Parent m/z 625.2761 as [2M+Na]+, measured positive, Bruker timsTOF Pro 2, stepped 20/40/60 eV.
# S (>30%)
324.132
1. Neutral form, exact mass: 301.1426
2. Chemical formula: C16H19N3O3
3. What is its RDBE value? 9
